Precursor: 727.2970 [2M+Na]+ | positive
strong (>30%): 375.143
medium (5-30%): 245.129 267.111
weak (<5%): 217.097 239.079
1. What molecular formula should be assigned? C19H20N4O3
2. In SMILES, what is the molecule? O=C(CCc1nc(-c2ccco2)no1)N1CCC(Nc2ccccc2)C1
3. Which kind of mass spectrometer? Bruker timsTOF Pro 2
4. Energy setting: 20/40/60 eV combined
5. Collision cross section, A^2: 241.7
